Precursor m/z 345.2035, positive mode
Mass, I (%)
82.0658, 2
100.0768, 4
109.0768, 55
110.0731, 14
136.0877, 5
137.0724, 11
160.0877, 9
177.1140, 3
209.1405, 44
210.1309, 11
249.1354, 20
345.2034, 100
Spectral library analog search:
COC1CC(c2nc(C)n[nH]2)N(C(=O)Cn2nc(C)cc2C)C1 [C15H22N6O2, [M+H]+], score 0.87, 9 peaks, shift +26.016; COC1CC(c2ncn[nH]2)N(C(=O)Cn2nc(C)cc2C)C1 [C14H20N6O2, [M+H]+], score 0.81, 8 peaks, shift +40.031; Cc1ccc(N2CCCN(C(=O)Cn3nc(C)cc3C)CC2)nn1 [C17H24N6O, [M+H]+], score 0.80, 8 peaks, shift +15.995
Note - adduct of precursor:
[M+H]+
What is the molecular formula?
C17H24N6O2
Single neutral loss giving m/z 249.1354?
C5H8N2
Inferred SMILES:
COC1CC(c2nc(C3CC3)n[nH]2)N(C(=O)Cn2nc(C)cc2C)C1
Instrument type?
Bruker timsTOF Pro 2
Which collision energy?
stepped 20/40/60 eV
CCS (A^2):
184.6
